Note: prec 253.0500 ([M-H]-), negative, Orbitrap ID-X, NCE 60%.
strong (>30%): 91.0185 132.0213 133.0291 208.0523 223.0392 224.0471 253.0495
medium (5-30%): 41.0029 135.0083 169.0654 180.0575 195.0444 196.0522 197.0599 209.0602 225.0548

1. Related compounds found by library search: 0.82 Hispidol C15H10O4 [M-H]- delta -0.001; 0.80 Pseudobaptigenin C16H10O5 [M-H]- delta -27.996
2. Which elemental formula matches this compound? C15H10O4
3. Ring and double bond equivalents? 11
4. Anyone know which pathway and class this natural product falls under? Shikimates and Phenylpropanoids; Isoflavonoids
5. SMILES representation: O=c1c(-c2ccc(O)cc2)coc2cc(O)ccc12
6. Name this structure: daidzein
